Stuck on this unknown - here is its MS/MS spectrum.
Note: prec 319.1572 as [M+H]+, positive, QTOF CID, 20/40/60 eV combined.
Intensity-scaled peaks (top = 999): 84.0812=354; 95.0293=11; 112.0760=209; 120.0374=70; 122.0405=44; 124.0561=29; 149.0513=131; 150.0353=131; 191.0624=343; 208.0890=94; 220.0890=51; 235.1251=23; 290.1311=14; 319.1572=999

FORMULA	C16H19FN4O2
SMILES	C1(C(=O)NC(c2noc(C)n2)c2ccccc2F)CCCNC1
